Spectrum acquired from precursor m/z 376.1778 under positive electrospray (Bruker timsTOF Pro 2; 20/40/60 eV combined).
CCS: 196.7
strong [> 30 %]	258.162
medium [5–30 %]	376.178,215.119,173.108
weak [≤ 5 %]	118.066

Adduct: [M+H]+
Formula: C21H21N5O2
Smiles: Cc1nn(-c2ccccc2)c(C)c1C1COCCN1C(=O)c1ccc(C#N)[nH]1
